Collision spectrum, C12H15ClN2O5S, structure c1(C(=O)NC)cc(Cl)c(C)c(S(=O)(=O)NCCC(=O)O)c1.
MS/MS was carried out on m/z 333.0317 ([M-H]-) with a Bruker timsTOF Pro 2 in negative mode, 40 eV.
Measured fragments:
m/z, RelativeIntensity, Annotation
79.981, 0.20, H2NO2S-
140.003, 0.09, 
141.012, 0.09, 
168.012, 0.03, C7H6NO2S-
187.970, 0.12, C7H5ClO2S-
197.049, 0.12, 
203.989, 0.25, C7H7ClNO2S-
261.011, 1.00, C9H10ClN2O3S-
